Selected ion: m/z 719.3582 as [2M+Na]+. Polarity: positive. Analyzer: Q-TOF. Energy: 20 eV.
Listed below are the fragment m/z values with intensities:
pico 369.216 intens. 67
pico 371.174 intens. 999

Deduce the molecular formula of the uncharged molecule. C22H24N2O2
Write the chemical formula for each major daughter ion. 371.174 C22H24N2NaO2+
